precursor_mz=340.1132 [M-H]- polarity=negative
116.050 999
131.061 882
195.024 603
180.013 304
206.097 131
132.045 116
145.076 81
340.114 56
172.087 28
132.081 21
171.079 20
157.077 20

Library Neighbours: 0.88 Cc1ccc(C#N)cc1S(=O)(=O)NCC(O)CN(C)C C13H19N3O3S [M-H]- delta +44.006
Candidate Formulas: C18H19N3O2S (+2.0 ppm), C15H18ClF2N5 (-4.1 ppm), C12H21F2N3O4S (-4.7 ppm), C11H22ClFN5O2P (+6.2 ppm), C16H18F3N3S (+9.2 ppm); 65 CHNOPSFCl formulas within 10 ppm
Formula: C18H19N3O2S
Fragments: 195.024 C8H7N2O2S-, 180.013 C8H6NO2S-, 116.050 C8H6N-
Smiles: Cc1cccc(S(=O)(=O)NC2CNCC2c2ccccc2)c1C#N
Instrument: Bruker timsTOF Pro 2
Collision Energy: 40 eV
Ccs: 177.6
